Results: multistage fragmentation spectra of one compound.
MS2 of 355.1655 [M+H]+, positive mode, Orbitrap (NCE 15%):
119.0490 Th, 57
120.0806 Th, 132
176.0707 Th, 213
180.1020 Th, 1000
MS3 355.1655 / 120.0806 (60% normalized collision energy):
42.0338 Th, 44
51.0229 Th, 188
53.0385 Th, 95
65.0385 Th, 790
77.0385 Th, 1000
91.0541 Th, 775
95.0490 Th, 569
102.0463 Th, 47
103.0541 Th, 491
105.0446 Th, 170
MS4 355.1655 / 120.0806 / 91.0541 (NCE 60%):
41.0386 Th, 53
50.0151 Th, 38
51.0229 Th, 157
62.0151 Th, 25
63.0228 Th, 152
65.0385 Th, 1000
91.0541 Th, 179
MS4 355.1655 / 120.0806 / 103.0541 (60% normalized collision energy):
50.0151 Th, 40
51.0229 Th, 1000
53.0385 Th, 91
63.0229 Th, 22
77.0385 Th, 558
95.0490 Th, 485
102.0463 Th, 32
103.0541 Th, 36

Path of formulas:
C20H23N2O4+, minus C12H13NO4 gives C8H10N+, minus CH3N gives C7H7+
C20H23N2O4+, minus C12H13NO4 gives C8H10N+, minus H3N gives C8H7+
- Which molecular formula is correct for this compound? C20H22N2O4
- Translate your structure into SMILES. COC(=O)C(Cc1ccccc1)NC(=O)CNC(=O)c1ccc(C)cc1
